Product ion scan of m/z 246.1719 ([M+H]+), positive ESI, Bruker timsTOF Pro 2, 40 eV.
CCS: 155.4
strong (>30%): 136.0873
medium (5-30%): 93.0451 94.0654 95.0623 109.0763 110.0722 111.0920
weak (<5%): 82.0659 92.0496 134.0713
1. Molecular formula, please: C13H19N5
2. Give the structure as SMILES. Cc1cnc(NCCn2ccnc2C(C)C)nc1
